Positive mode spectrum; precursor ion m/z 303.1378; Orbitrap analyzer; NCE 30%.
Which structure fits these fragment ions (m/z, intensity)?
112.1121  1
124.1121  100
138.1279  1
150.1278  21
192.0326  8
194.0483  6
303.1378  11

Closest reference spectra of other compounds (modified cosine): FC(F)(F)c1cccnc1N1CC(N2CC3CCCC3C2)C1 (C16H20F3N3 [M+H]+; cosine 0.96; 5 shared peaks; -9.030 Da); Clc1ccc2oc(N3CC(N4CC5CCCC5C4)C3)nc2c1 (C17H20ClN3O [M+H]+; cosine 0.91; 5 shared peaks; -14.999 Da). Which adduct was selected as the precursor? [M+H]+. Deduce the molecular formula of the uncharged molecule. C16H19ClN4. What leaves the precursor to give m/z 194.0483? C7H11N. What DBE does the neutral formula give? 9.
